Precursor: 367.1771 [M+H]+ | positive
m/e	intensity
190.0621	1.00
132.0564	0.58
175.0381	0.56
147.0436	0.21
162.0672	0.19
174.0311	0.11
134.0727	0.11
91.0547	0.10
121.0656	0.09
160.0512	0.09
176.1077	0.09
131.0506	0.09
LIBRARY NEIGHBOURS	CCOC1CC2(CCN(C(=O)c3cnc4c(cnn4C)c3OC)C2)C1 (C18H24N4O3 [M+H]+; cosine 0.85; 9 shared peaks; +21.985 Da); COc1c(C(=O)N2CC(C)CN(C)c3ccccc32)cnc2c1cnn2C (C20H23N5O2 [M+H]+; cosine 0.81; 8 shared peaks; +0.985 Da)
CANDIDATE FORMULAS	C20H22N4O3 (+1.7 ppm), C17H26ClF3N2O (+3.4 ppm), C12H26N6O5S (+3.5 ppm), C12H26F4N4O2S (-3.9 ppm), C16H28ClFN2O4 (-6.4 ppm); 65 CHNOPSFCl formulas within 10 ppm
FORMULA	C20H22N4O3
FRAGMENTS	190.0621 C9H8N3O2+; 174.0311 C8H4N3O2+; 162.0672 C8H8N3O+; 147.0436 C9H7O2+; 132.0564 C7H6N3+
DIAGNOSTIC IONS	91.0547 = benzyl/tropylium
NAME	1-{4-methoxy-1-methyl-1H-pyrazolo[3,4-b]pyridine-5-carbonyl}-2-(4-methoxyphenyl)pyrrolidine
SMILES	COc1ccc(C2CCCN2C(=O)c2cnc3c(cnn3C)c2OC)cc1
INSTRUMENT	Bruker timsTOF Pro 2
COLLISION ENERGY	60 eV
CCS	181.0
